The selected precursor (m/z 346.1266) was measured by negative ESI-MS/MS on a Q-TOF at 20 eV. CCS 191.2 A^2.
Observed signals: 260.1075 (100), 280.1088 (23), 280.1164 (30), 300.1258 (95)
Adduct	[M+HCOO]-
Formula	C15H18F3NO2
Fragments	260.1075 C15H15FNO2-
Groups	amide, benzene ring, trifluoromethyl
Smiles	Cc1ccccc1C1CC(NC(=O)COCC(F)(F)F)C1
Name	N-[(1r,3r)-3-(2-methylphenyl)cyclobutyl]-2-(2,2,2-trifluoroethoxy)acetamide
